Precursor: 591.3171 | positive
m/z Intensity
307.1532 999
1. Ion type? [2M+Na]+
2. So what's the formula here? C16H20N4O
3. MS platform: Bruker timsTOF Pro 2
4. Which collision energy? 20/40/60 eV combined
5. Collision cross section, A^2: 237.2
